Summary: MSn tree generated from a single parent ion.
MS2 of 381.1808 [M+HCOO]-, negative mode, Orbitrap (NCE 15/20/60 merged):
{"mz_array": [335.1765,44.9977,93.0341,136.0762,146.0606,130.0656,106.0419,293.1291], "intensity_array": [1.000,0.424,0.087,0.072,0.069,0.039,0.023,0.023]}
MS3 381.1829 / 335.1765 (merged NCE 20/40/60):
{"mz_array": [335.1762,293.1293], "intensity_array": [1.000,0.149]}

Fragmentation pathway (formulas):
C22H25N2O4-, minus CH2O2 gives C21H23N2O2-
1. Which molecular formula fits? C21H24N2O2
2. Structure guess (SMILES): CC(C)Oc1cccc(CN(C)C(=O)Cc2c[nH]c3ccccc23)c1
